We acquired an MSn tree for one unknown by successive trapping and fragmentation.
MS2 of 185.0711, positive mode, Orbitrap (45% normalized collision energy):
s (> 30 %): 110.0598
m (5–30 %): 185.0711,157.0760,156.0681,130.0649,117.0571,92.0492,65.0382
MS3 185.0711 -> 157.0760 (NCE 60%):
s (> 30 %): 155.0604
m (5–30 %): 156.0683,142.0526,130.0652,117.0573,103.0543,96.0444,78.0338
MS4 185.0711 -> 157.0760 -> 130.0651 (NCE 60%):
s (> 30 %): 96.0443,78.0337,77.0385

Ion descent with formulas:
C11H9N2O+ -(CO)-> C10H9N2+ -(CHN)-> C9H8N+
{"adduct": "[M+H-H2O]+", "formula": "C11H10N2O2", "name": "1-(pyridin-2-ylmethyl)-1H-pyrrole-2-carboxylic acid", "smiles": "O=C(O)c1cccn1Cc1ccccn1"}
